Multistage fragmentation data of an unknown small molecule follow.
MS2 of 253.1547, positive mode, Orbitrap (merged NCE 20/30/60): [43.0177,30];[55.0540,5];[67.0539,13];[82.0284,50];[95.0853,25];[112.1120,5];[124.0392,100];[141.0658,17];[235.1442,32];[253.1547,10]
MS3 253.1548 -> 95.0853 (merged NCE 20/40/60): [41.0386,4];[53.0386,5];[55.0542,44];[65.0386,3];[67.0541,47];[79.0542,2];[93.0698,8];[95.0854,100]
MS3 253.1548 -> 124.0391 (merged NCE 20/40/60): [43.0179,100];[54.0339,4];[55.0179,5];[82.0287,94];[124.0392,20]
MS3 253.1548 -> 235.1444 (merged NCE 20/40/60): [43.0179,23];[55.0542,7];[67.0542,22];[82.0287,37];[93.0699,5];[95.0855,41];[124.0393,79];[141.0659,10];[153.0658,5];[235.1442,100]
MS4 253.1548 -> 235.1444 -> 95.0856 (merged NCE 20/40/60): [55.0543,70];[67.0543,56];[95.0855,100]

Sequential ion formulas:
C13H21N2O3+ -(C6H10N2O3)-> C7H11+
C13H21N2O3+ -(C7H15NO)-> C6H6NO2+
C13H21N2O3+ -(H2O)-> C13H19N2O2+ -(C6H8N2O2)-> C7H11+
Adduct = [M+H]+
Formula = C13H20N2O3
Smiles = C(NC(=O)c1c(C)noc1C)C1(CO)CCCC1
